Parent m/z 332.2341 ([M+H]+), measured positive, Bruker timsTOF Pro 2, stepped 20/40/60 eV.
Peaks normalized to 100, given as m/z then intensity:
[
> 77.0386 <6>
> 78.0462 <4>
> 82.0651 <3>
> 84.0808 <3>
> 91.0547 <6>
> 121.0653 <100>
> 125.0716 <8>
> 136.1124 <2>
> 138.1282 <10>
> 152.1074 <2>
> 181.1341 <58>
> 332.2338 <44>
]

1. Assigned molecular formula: C19H29N3O2
2. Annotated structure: C=C(C)CN1CCC(NC(=O)N(C)Cc2ccc(OC)cc2)CC1
